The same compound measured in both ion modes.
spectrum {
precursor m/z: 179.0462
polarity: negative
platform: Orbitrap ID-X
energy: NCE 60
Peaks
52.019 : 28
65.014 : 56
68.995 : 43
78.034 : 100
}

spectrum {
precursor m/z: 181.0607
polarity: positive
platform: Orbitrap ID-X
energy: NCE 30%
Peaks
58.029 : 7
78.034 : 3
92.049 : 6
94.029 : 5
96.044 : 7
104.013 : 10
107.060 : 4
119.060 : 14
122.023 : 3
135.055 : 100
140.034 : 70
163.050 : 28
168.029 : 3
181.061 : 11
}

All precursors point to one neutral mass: 180.0535 from 179.0462 as [M-H]-; 180.0534 from 181.0607 as [M+H]+.
{"formula": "C8H8N2O3", "fragments": "from the [M+H]+ precursor, 163.050 C8H7N2O2+, 135.055 C7H7N2O+, 119.060 C7H7N2+, 104.013 C6H2NO+, 58.029 C2H4NO+", "smiles": "CNC(=O)c1cccc(C(=O)O)n1"}
